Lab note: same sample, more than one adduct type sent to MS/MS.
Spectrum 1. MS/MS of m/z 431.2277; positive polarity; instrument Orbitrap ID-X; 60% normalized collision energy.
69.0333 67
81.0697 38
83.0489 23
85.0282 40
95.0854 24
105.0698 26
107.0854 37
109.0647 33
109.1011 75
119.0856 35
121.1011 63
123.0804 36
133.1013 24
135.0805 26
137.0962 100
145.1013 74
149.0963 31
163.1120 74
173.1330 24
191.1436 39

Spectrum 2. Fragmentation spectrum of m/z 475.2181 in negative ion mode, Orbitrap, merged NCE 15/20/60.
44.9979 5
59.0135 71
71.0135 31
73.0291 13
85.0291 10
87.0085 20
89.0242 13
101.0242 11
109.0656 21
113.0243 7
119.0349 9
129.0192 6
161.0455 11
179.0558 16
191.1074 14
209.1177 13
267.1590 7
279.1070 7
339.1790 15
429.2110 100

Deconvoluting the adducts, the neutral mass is 430.2204 from 431.2277 as [M+H]+; 430.2199 from 475.2181 as [M+HCOO]-.
Question: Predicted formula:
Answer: C21H34O9
Question: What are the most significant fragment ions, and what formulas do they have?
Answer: from the [M+HCOO]- precursor, 429.2110 C21H33O9-, 109.0656 C7H9O-, 87.0085 C3H3O3-, 71.0135 C3H3O2-, 59.0135 C2H3O2-
Question: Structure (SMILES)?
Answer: CC1=C2CC(O)(C(C)(C)O)C(OC3OC(CO)C(O)C(O)C3O)CC(C)C2CC1=O
